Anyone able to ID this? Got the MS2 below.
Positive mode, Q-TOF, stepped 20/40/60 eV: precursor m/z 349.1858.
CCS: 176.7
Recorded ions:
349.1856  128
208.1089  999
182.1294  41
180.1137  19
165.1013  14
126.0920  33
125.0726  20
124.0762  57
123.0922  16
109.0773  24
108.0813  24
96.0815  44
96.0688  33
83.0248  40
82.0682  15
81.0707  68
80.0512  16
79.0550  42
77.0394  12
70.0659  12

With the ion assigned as [M+H]+, the free molecule has mass 349.1858 - 1.0073 = 348.1785.
Accurate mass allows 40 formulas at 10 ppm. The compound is C15H23F3N4O2 (+3.5 ppm, 5 rings plus double bonds).
Interpretation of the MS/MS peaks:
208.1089 C10H14N3O2+, loss of C5H10F3N
126.0920 C7H12NO+, loss of C8H12F3N3O
124.0762 C7H10NO+, loss of C8H14F3N3O
96.0815 C6H10N+, loss of C9H14F3N3O2
81.0707 C6H9+, loss of C9H15F3N4O2
So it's Cc1noc(CC2CCCN(C(=O)NC(C(C)C)C(F)(F)F)C2)n1, which fits C15H23F3N4O2.
